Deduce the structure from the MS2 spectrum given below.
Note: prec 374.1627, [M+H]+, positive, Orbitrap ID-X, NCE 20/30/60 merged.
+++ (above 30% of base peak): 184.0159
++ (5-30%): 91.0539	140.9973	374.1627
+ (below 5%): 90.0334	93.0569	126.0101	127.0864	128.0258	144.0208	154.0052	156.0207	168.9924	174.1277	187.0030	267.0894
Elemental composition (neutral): C20H24ClN3O2. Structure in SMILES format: COc1cc(N)c(Cl)cc1C(=O)NC1CCN(Cc2ccccc2)CC1. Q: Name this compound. Clebopride.
